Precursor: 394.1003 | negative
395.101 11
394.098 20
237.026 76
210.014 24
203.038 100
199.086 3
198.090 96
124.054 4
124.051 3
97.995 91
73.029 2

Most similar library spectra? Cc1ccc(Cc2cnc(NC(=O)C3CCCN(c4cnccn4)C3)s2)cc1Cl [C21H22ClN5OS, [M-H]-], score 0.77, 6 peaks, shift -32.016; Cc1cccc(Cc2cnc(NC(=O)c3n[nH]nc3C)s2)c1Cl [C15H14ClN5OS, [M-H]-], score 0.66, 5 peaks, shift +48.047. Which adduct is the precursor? [M-H]-. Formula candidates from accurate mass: C18H22ClN3O3S (+1.4 ppm), C14H20F3N5OS2 (+3.6 ppm), C13H18N9O2PS (+8.6 ppm), C18H21NO7S (+9.4 ppm); 166 CHNOPSFCl formulas within 10 ppm. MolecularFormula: C18H22ClN3O3S. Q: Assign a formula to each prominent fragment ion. 237.026 C11H10ClN2S-, 210.014 C10H9ClNS-, 97.995 C3H2N2S-. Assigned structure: COCC1CN(C(=O)Nc2ncc(Cc3ccc(C)c(Cl)c3)s2)CCO1. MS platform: Bruker timsTOF Pro 2. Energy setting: 40 eV. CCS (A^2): 205.9.
